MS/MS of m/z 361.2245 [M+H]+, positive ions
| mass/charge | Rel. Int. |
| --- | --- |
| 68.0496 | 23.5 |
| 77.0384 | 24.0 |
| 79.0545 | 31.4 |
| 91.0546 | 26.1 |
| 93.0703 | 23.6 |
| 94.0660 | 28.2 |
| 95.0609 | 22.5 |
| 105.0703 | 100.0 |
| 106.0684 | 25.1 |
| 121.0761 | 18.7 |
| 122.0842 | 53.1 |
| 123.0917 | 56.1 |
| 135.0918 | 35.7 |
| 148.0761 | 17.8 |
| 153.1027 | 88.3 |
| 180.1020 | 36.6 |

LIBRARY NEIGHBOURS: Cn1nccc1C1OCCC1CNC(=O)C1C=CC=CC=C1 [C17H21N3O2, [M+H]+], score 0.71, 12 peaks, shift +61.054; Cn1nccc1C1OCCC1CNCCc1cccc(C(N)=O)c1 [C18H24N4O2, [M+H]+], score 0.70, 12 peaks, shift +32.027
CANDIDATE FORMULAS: C19H28N4O3 (+3.0 ppm), C17H25FN8 (-3.9 ppm), C13H29N8O2P (+5.9 ppm); 28 CHNOPSFCl formulas within 10 ppm
FORMULA: C19H28N4O3
FRAGMENTS: 180.1020 C10H14NO2+; 153.1027 C8H13N2O+; 135.0918 C8H11N2+; 123.0917 C7H11N2+; 122.0842 C7H10N2+; 105.0703 C8H9+; 91.0546 C7H7+; 79.0545 C6H7+
SMILES: COC1C2CC3CN(C(=O)NCC4CCOC4c4ccnn4C)C1C3C2
INSTRUMENT: Bruker timsTOF Pro 2
COLLISION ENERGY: 60 eV
CCS: 188.0
